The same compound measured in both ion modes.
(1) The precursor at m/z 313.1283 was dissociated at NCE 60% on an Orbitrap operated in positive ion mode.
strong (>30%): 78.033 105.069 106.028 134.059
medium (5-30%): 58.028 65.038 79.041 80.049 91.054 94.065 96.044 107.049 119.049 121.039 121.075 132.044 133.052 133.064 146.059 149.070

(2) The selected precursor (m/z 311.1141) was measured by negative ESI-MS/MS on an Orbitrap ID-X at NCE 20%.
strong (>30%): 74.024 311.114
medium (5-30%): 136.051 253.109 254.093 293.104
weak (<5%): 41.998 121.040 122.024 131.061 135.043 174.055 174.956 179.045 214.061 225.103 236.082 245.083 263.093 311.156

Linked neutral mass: 312.1210 from 313.1283 as [M+H]+, 312.1214 from 311.1141 as [M-H]-
Identify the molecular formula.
C16H16N4O3
Write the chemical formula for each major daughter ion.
from the [M-H]- precursor, 293.104 C16H13N4O2-; 254.093 C14H12N3O2-; 253.109 C14H13N4O-; 131.061 C8H7N2-; 74.024 C2H4NO2-
SMILES:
CC(=NNC(=O)c1cccnc1)c1ccccc1OCC(N)=O
